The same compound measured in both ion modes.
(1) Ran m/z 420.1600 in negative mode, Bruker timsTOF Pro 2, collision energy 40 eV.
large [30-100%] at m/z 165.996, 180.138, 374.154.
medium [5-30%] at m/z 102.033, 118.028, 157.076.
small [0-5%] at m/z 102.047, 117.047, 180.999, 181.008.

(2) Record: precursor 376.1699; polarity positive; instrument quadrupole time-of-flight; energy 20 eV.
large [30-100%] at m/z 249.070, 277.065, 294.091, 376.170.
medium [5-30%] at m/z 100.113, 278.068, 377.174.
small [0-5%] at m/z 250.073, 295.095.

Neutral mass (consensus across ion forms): 375.1618 from 420.1600 as [M+HCOO]-, 375.1626 from 376.1699 as [M+H]+
From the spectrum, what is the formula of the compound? C19H25N3O3S. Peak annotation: from the [M+H]+ precursor, 294.091 C13H16N3O3S+, 277.065 C13H13N2O3S+, 249.070 C12H13N2O2S+, 100.113 C6H14N+. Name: 1-(2-cyanobenzenesulfonyl)-N-cyclohexylpiperidine-3-carboxamide. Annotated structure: N#Cc1ccccc1S(=O)(=O)N1CCCC(C(=O)NC2CCCCC2)C1.
